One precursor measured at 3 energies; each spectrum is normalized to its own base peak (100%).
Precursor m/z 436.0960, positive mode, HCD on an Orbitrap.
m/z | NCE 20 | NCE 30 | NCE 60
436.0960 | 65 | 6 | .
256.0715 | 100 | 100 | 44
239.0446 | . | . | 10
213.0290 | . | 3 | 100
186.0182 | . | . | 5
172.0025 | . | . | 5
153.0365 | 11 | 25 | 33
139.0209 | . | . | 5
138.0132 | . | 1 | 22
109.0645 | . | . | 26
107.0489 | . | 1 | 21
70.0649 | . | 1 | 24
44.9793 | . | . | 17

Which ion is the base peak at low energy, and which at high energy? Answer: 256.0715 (C11H12F2N3S+) and 213.0290 (C9H7F2N2S+), respectively.
- What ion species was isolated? [M+H]+
- Note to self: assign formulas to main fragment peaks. 256.0715 C11H12F2N3S+, 213.0290 C9H7F2N2S+, 153.0365 C8H9OS+, 109.0645 C7H9O+, 107.0489 C7H7O+, 70.0649 C4H8N+, 44.9793 CHS+
- Write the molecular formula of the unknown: C20H19F2N3O2S2
- Enter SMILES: COc1ccc(SCC(=O)N2CCN(c3nc4c(F)cc(F)cc4s3)CC2)cc1
